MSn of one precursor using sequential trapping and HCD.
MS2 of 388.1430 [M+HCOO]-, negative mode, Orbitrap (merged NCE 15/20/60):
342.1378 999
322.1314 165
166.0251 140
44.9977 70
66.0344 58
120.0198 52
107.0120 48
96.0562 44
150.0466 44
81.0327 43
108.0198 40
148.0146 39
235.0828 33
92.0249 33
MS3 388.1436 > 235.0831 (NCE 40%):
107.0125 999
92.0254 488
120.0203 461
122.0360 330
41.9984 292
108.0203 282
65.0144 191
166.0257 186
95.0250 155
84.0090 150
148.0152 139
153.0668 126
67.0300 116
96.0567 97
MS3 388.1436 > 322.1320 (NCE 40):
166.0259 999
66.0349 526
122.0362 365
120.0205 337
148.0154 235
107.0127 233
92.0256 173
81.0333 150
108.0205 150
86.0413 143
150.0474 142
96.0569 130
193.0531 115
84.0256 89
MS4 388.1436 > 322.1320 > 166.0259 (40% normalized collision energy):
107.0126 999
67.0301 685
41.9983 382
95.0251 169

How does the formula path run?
C15H20F2N5O5- -(C5H9F2NO2)-> C10H11N4O3-
C15H20F2N5O5- -(CH3FO2)-> C14H17FN5O3-
{"formula": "C14H19F2N5O3", "smiles": "O=C(Cn1cc(NC(=O)N2CCC(F)(F)C2)cn1)N1CCOCC1"}
